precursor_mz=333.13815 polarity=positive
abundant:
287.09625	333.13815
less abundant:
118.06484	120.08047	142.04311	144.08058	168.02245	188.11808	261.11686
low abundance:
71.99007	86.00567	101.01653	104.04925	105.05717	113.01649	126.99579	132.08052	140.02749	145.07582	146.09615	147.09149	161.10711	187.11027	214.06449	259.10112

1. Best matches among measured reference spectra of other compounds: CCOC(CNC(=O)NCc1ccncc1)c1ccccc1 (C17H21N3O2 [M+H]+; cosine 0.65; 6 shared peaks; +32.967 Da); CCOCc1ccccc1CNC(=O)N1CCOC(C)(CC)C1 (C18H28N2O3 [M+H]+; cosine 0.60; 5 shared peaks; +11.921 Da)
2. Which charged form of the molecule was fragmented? [M+H]+
3. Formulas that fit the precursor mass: C16H26ClO3P (+0.2 ppm), C17H26Cl2O2 (-0.3 ppm), C16H20N4O2S (+0.5 ppm); 32 CHNOPSFCl formulas within 5 ppm
4. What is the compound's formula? C16H20N4O2S
5. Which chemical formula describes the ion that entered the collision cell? C16H21N4O2S+
6. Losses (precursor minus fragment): C2H6O (ethanol) to 287.09625
7. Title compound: Ethyl 4-amino-2-(4-phenylpiperazin-1-yl)-1,3-thiazole-5-carboxylate
8. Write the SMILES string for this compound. CCOC(=O)c1sc(N2CCN(c3ccccc3)CC2)nc1N
9. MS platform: Orbitrap ID-X, MSn scans merged into one pseudo-MS2
10. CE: merged NCE 15/20/30/40/60
